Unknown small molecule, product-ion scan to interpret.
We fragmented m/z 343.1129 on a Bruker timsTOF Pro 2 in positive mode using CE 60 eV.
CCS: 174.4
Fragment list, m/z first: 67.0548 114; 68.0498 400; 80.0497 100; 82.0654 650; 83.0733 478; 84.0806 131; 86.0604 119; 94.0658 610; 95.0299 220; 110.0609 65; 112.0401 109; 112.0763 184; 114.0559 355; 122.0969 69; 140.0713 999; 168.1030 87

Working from [M+H]+: M = 343.1129 - 1.0073 = 342.1056 Da.
89 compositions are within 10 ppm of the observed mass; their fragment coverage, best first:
C14H17F2N4O2P -0.3 ppm, 100%
C13H13F3N6O2 +1.2 ppm, 100%
C15H19FN2O4S +2.0 ppm, 100%
C10H14F4N6O3 -2.1 ppm, 100%
Peak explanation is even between C15H19FN2O4S and C13H13F3N6O2. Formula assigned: C15H19FN2O4S (+2.0 ppm, RDBE 7).
What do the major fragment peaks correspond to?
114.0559 C5H8NO2+, loss of C10H12FNO2S
95.0299 C6H4F+, loss of C9H16N2O4S
83.0733 C5H9N+, loss of C10H11FNO4S
82.0654 C5H8N+, loss of C10H12FNO4S
68.0498 C4H6N+, loss of C11H14FNO4S
These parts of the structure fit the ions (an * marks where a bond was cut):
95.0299 *c1cccc(F)c1
83.0733 *C1CCCN(*)C1
82.0654 *C1CCCN(*)C1
Solution: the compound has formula C15H19FN2O4S and SMILES Fc1cccc(S(=O)(=O)NC2CCCN(C3CCOC3=O)C2)c1.
Stereochemistry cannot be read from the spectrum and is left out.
